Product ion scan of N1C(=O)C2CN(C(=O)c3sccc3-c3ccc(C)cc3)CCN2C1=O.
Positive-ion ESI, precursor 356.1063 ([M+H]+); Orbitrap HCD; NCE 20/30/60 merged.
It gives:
Big peaks, >30%: 129.0698,173.0421 [C11H9S+],201.0368 [C12H9OS+]
Mid-size peaks, 5-30%: 44.9793,200.0667,356.1065 [C18H18N3O3S+]
Small peaks, <5%: 70.0286 [C3H4NO+],172.0344 [C11H8S+]
